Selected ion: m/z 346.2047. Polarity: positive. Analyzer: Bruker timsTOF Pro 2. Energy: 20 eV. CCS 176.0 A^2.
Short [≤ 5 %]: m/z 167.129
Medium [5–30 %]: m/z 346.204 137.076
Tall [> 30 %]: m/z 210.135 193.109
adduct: [M+H]+
neutral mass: 345.1965
formula: C18H24FN5O
smiles: Cc1ccc(C(C)NC(=O)N2CCC(c3nncn3C)CC2)cc1F
name: N-[1-(3-fluoro-4-methylphenyl)ethyl]-4-(4-methyl-4H-1,2,4-triazol-3-yl)piperidine-1-carboxamide
